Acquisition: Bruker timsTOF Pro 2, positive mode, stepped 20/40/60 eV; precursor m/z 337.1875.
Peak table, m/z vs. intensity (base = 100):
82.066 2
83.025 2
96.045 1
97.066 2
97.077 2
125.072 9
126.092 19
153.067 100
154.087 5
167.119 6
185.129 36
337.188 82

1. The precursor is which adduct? [M+H]+
2. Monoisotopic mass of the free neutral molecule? 336.1798
3. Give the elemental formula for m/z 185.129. C9H17N2O2+
4. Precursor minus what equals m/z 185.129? C7H8N2O2
5. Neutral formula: C16H24N4O4
6. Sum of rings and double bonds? 7
7. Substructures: amide; pyrrolidine
8. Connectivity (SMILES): CNC(=O)C12CCOCC1CN(C(=O)CCCc1nc(C)no1)C2
9. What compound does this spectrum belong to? (3aR,7aR)-N-methyl-2-[4-(3-methyl-1,2,4-oxadiazol-5-yl)butanoyl]-octahydropyrano[3,4-c]pyrrole-7a-carboxamide
